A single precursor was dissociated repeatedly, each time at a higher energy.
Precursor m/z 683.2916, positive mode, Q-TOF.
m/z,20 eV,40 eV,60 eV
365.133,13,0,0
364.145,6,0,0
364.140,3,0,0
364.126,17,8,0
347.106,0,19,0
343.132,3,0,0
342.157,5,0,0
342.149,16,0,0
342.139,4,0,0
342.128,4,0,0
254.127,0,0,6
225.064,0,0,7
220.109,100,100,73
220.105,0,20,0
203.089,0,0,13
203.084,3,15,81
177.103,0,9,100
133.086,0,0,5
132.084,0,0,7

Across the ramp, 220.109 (C11H14N3O2+) is the base peak at the low end and 177.103 (C10H13N2O+) at the high end.
Question: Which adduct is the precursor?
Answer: [2M+H]+
Question: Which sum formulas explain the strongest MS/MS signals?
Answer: 220.109 C11H14N3O2+, 177.103 C10H13N2O+
Question: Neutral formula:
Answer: C15H23N3O4S
Question: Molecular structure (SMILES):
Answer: CC(Nc1ccc(CS(=O)(=O)C(C)(C)C)cc1)C(=O)NC(N)=O
